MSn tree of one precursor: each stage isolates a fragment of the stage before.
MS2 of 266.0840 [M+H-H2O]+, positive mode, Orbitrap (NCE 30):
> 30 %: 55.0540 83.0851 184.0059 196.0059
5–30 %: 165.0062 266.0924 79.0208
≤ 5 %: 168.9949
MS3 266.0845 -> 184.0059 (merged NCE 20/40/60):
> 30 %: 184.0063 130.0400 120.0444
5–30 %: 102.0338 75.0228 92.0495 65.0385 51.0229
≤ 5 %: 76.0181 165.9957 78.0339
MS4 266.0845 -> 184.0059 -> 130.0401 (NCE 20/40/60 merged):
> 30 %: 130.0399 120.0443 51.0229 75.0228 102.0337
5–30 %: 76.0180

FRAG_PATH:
C13H16NO3S+ -(C6H10)-> C7H6NO3S+
Which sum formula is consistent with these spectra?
C13H17NO4S
Q: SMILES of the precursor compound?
CC1CCCCN1S(=O)(=O)c1ccccc1C(=O)O
